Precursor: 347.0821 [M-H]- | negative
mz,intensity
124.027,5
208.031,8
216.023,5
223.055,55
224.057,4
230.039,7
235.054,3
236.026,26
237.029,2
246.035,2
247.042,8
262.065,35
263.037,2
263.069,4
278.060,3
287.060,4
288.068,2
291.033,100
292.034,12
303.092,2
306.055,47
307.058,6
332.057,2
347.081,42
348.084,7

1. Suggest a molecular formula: C15H16N4O4S
2. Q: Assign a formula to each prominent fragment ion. 287.060 C13H11N4O2S-, 223.055 C10H11N2O2S-, 216.023 C10H6N3OS-, 208.031 C9H8N2O2S-, 124.027 C5H4N2O2-
3. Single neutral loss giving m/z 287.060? C2H4O2
4. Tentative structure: COCc1nc(OC)c2c(C)c(C(=O)Nc3conc3C)sc2n1
5. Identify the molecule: 4-methoxy-2-(methoxymethyl)-5-methyl-N-(3-methyl-1,2-oxazol-4-yl)thieno[2,3-d]pyrimidine-6-carboxamide
6. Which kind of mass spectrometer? Bruker timsTOF Pro 2
7. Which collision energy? 20 eV
8. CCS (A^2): 184.2
